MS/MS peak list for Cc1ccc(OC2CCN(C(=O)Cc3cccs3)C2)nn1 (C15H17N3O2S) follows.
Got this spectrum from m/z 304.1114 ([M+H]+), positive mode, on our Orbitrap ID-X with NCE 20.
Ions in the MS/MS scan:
major, above 30% of base peak: 70.0650 [C4H8N+], 194.0634 [C10H12NOS+]
moderate, 5-30%: 111.0551 [C5H7N2O+], 163.0865 [C9H11N2O+], 180.1132 [C9H14N3O+], 304.1116 [C15H18N3O2S+]
